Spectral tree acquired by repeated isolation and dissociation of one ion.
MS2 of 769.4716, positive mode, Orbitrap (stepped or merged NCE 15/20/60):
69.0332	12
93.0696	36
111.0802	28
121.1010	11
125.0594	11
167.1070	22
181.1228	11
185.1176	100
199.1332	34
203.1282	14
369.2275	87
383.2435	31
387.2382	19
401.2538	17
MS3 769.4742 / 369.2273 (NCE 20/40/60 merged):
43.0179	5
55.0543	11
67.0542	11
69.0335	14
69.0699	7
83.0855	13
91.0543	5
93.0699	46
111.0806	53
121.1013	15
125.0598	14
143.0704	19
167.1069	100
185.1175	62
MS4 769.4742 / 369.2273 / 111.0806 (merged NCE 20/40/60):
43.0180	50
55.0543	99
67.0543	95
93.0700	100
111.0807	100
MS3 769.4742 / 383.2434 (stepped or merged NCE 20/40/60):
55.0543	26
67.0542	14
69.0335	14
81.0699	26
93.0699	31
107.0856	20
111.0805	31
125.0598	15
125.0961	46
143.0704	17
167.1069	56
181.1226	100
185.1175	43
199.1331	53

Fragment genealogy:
C41H69O13+, minus C21H36O7 gives C20H33O6+, minus C13H22O5 gives C7H11O+
C41H69O13+, minus C20H34O7 gives C21H35O6+
- In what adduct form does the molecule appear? [M+H]+
- Deduce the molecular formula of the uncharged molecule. C41H68O13
- What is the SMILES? CC(C(=O)OC(C)CC1CCC(C(C)C(=O)O)O1)C1CCC(CC(C)OC(=O)C(C)C2CCC(CC(C)OC(=O)C(C)C3CCC(CC(O)CC)O3)O2)O1
